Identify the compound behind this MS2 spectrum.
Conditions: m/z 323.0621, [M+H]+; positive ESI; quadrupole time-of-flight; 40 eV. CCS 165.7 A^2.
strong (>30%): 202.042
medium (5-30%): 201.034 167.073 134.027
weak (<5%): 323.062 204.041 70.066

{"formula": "C15H15ClN2O2S", "name": "2-{[3-(3-chloropyridin-2-yl)phenyl]methyl}-1lambda6,2-thiazolidine-1,1-dione", "smiles": "c1c(CN2CCCS2(=O)=O)cccc1-c1ncccc1Cl"}
